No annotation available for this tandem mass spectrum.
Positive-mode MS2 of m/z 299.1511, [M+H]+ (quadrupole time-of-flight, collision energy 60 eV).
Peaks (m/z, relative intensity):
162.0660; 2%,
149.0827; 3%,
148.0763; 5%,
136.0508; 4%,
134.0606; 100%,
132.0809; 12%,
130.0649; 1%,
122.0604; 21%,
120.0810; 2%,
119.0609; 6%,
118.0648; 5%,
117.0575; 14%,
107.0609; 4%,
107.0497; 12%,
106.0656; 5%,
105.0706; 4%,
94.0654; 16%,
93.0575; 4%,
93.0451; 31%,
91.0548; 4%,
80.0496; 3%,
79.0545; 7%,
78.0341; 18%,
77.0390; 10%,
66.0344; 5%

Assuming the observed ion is [M+H]+, M is 299.1511 - 1.0073 = 298.1438 Da.
At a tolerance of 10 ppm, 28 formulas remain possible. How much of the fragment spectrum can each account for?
C13H19FN4O3 -1.0 ppm, 100%
C16H18N4O2 +2.8 ppm, 100%
C11H19ClN8 +5.7 ppm, 100%
C9H15FN10O +8.0 ppm, 100%
C13H22N4O2S -8.5 ppm, 100%
Tie-break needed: C16H18N4O2 = C11H19ClN8 on fragment coverage. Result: C16H18N4O2 (+2.8 ppm, RDBE 10).
Annotated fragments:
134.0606 C8H8NO+, loss of C8H11N3O
132.0809 C9H10N+, loss of C7H9N3O2
122.0604 C7H8NO+, loss of C9H11N3O
117.0575 C8H7N+, loss of C8H12N3O2
107.0497 C7H7O+, loss of C9H12N4O
94.0654 C6H8N+, loss of C10H11N3O2
77.0390 C6H5+, loss of C10H14N4O2; phenyl
Cleaved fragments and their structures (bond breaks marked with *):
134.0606 *Nc1cc(C)ccc1OC
132.0809 *CCNc1cc(C)ccc1*
117.0575 *CNc1cc(C)ccc1*
It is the C16H18N4O2 compound drawn as COc1ccc(C)cc1NCCn1nc2ccccn2c1=O.
